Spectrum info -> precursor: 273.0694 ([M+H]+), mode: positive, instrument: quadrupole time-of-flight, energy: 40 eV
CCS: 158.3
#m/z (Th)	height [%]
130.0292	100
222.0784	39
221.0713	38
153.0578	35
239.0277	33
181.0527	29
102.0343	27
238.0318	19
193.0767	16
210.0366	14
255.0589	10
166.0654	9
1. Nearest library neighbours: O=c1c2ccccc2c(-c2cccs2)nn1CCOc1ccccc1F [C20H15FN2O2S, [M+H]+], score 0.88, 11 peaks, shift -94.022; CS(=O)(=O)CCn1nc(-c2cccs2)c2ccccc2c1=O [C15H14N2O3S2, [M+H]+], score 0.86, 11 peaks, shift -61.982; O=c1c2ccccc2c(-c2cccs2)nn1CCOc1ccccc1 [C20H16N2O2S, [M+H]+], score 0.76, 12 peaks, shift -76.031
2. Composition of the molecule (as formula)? C14H12N2O2S
3. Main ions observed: 239.0277 C13H7N2OS+, 238.0318 C14H8NOS+, 130.0292 C8H4NO+
4. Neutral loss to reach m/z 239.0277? CH6O
5. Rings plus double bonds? 10
6. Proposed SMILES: c1(-c2nn(CCO)c(=O)c3ccccc23)cccs1
7. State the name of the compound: 2-(2-hydroxyethyl)-4-(thiophen-2-yl)-1,2-dihydrophthalazin-1-one
